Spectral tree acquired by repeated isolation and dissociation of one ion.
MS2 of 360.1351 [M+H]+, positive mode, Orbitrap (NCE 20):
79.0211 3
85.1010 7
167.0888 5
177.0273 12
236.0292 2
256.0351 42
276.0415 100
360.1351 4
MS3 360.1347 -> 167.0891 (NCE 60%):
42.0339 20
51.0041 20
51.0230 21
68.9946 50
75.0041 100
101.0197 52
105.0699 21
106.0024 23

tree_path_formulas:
C16H21F3N3OS+ -(C6H6F3N3O)-> C10H15S+
Best-fit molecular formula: C16H20F3N3OS. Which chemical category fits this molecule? Organoheterocyclic compounds > Azoles > Pyrazoles. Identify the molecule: Penthiopyrad. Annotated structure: c1c(C(=O)Nc2ccsc2C(C)CC(C)C)c(C(F)(F)F)nn1C.
